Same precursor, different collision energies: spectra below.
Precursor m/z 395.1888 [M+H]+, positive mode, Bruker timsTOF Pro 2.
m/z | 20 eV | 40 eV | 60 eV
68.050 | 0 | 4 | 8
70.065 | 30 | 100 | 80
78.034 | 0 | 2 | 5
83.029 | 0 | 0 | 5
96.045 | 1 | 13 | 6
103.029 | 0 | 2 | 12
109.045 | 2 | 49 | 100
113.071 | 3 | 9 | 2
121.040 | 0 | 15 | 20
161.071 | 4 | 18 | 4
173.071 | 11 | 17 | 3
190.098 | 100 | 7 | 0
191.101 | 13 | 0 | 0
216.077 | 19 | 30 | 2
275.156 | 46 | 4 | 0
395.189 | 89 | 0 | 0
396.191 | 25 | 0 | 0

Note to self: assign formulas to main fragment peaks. 275.156 C16H20FN2O+; 216.077 C11H10N3O2+; 173.071 C10H9N2O+; 161.071 C9H9N2O+; 121.040 C6H5N2O+; 109.045 C7H6F+; 103.029 C6H3N2+; 96.045 C5H6NO+. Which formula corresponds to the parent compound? C22H23FN4O2. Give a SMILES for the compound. N#Cc1ccc(OC2CCN(C(=O)NCC3(c4ccccc4F)CCC3)C2)nc1.
